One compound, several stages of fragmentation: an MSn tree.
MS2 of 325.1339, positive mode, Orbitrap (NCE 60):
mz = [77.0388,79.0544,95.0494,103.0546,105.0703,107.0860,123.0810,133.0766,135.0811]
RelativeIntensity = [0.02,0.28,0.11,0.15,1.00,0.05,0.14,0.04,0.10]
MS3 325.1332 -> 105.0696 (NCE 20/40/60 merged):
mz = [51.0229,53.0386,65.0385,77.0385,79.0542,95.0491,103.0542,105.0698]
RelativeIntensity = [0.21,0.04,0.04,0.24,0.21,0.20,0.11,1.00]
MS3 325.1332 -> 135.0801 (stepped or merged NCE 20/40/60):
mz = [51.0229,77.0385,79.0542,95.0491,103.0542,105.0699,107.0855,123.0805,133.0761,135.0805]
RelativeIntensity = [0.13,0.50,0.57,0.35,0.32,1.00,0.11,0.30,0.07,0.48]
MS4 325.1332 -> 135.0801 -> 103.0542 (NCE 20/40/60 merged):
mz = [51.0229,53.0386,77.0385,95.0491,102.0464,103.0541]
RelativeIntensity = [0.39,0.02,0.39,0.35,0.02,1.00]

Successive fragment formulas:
C14H21N4O3S+ -(C6H12N4O3S)-> C8H9+
C14H21N4O3S+ -(C5H10N4O2S)-> C9H11O+ -(CH4O)-> C8H7+
ADDUCT	[M+H]+
FORMULA	C14H20N4O3S
SMILES	C(c1cc(C)ccc1OC)n1nnc(C(C)(C)S(C)(=O)=O)n1
